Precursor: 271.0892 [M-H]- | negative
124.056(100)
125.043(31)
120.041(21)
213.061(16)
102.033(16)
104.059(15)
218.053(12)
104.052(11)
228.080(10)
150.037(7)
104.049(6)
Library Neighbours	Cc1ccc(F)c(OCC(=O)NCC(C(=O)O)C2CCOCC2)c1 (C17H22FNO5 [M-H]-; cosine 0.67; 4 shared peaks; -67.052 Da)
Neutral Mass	272.0961
Candidate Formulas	C9H21ClN2O3S (+1.2 ppm), C15H13FN2O2 (+1.4 ppm), C8H21N2O4PS (+1.9 ppm), C10H13F5N2O (+6.1 ppm), C7H18ClFN6S (-7.9 ppm); 30 CHNOPSFCl formulas within 10 ppm
Formula	C15H13FN2O2
Fragments	213.061 C13H8FNO-, 150.037 C8H5FNO-, 124.056 C7H7FN-
Rdbe	10
Smiles	Cc1ccc(NC(=O)c2cccc(C(N)=O)c2)cc1F
Name	N1-(3-fluoro-4-methylphenyl)benzene-1,3-dicarboxamide
Instrument	Bruker timsTOF Pro 2
Collision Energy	60 eV
Ccs	165.0
